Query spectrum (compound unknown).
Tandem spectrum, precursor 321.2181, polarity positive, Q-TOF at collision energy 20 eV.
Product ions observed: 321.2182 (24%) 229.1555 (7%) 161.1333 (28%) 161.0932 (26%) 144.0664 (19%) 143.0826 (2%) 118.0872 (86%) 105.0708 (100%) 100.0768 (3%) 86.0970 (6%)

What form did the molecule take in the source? [M+H]+. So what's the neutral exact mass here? 320.2100. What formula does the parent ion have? C18H29N2O3+. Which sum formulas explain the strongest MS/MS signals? 161.1333 C12H17+; 161.0932 C6H13N2O3+; 144.0664 C6H10NO3+; 118.0872 C5H12NO2+; 105.0708 C8H9+. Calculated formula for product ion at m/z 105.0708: C8H9+. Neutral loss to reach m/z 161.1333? C6H12N2O3. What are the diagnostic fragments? 100.0768 = methylene-morpholinium. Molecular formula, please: C18H28N2O3. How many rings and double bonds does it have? 6. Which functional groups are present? alcohol, urea, benzene ring, morpholine. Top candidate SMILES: Cc1ccccc1C(CC(C)C)NC(=O)N1CCOC(CO)C1.
